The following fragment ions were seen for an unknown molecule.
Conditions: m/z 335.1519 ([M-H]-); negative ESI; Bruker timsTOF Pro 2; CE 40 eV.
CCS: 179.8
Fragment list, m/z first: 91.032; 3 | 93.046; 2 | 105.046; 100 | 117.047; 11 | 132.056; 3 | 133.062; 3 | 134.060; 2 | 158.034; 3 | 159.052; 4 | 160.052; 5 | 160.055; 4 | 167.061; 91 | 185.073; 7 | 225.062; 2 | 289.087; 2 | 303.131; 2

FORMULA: C19H20N4O2
NAME: 6-[(4R)-2-(1H-imidazol-2-yl)-4-methoxypyrrolidine-1-carbonyl]-4-methylquinoline
SMILES: COC1CC(c2ncc[nH]2)N(C(=O)c2ccc3nccc(C)c3c2)C1
